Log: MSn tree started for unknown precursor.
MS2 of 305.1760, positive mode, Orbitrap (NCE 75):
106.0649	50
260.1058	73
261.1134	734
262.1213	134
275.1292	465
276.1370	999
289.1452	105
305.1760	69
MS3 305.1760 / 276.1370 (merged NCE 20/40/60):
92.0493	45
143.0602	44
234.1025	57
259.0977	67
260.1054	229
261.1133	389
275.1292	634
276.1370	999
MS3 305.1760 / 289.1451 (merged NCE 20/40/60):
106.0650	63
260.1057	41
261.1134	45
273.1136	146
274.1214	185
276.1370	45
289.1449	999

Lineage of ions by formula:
C19H21N4+, minus C2H5 gives C17H16N4+
C19H21N4+, minus CH4 gives C18H17N4+
ADDUCT	[M+H]+
FORMULA	C19H20N4
SMILES	c1(C)cc(-c2nc3ccccc3n2C)cc2[nH]c(CCC)nc12
